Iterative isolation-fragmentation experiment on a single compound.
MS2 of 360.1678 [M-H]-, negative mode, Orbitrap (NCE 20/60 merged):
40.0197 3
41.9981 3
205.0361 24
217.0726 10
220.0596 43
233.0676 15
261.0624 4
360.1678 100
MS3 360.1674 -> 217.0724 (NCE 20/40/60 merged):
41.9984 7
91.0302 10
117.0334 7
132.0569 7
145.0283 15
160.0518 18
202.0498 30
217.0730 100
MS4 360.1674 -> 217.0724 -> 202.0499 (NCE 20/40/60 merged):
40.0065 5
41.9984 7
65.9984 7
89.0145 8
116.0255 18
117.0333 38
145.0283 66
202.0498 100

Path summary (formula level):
C17H22N5O4- -(C7H13NO2)-> C10H9N4O2- -(CH3)-> C9H6N4O2-
Formula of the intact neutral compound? C17H23N5O4
Propose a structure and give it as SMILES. C(=O)(CCc1nc2c(=O)n(C)c(=O)n(C)c2[nH]c1=O)NC1CCCCC1
